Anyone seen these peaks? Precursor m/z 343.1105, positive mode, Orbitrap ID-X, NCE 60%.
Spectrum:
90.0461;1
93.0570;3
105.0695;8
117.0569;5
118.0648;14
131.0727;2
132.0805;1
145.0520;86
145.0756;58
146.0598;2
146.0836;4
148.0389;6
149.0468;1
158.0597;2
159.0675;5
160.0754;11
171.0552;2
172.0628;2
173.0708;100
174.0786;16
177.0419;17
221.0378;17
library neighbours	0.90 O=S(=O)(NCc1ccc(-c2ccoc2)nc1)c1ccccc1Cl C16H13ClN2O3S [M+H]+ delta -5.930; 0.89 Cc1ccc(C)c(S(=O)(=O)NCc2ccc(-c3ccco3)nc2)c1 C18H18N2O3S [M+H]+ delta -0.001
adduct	[M+H]+
formula	C18H18N2O3S
fragments	221.0378 C10H9N2O2S+, 174.0786 C10H10N2O+, 173.0708 C10H9N2O+, 145.0756 C9H9N2+, 145.0520 C9H7NO+
rdbe	11
smiles	c1(CS(=O)(=O)NCc2ccc(-c3ccco3)nc2)cccc(C)c1
